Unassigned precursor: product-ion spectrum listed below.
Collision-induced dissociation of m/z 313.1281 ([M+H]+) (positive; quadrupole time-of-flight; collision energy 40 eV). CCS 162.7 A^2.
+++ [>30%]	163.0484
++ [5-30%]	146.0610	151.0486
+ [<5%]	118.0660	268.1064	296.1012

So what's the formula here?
C14H15F3N4O
Give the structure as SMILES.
Cc1cccc(C(N)=O)c1NCc1nccn1CC(F)(F)F
